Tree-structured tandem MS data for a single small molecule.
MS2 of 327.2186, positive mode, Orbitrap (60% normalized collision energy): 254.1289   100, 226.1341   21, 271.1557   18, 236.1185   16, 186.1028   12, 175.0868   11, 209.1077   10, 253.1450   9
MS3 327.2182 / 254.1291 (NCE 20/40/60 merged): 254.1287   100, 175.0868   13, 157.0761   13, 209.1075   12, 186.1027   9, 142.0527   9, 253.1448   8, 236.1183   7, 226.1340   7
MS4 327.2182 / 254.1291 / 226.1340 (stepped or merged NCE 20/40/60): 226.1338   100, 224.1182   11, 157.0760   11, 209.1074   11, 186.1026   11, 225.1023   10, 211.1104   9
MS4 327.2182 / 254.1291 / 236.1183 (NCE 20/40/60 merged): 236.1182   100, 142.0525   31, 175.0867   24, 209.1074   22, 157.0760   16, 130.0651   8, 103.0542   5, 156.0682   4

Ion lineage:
C19H27N4O+, minus C4H11N gives C15H16N3O+, minus CO gives C14H16N3+
C19H27N4O+, minus C4H11N gives C15H16N3O+, minus H2O gives C15H14N3+
1. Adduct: [M+H]+
2. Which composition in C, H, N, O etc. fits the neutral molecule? C19H26N4O
3. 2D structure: Cc1cc(C)c2ccc(N3CCC(C(=O)NC(C)(C)C)C3)nc2n1
4. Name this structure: N-tert-butyl-1-(5,7-dimethyl-1,8-naphthyridin-2-yl)pyrrolidine-3-carboxamide
